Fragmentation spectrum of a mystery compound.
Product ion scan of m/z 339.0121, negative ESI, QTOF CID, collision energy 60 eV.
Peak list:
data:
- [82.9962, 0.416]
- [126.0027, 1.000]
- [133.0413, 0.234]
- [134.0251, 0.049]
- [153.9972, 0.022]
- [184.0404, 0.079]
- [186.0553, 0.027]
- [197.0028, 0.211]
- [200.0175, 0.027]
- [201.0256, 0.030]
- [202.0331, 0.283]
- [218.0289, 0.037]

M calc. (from [M-H]-): 339.0121 + 1.0073 = 340.0194 Da
Accurate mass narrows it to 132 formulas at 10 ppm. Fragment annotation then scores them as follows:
C8H11Cl2FN8S +1.6 ppm, 100%
C10H13FN2O6S2 -1.6 ppm, 100%
C13H12N2O5S2 +1.8 ppm, 100%
C10H8ClF3N4O4 +2.2 ppm, 100%
Fragment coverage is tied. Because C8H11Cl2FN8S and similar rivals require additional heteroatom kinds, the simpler C13H12N2O5S2 is chosen (+1.8 ppm; RDBE 9).
Fragment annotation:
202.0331 C11H8NOS-, loss of C2H3NO4S
201.0256 C11H7NOS-, loss of C2H4NO4S
197.0028 C7H5N2O3S-, loss of C6H6O2S
126.0027 C5H4NOS-, loss of C8H7NO4S
82.9962 C4H3S-, loss of C9H8N2O5S
Here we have 2-[3-(thiophene-3-amido)benzenesulfonamido]acetic acid, C13H12N2O5S2, whose SMILES is O=C(O)CNS(=O)(=O)c1cccc(NC(=O)c2ccsc2)c1.
